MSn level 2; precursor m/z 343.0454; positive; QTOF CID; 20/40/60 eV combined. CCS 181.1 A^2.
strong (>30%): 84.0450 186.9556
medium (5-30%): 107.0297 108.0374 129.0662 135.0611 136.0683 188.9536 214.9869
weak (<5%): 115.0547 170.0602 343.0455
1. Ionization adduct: [M+H]+
2. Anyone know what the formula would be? C14H16BrFN2O2
3. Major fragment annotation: 214.9869 C9H9BrF+; 186.9556 C7H5BrF+; 135.0611 C9H8F+; 129.0662 C5H9N2O2+; 84.0450 C4H6NO+
4. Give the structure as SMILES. CCC(NC(=O)C1CCC(=O)N1)c1cc(F)cc(Br)c1
5. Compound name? N-[1-(3-bromo-5-fluorophenyl)propyl]-5-oxopyrrolidine-2-carboxamide
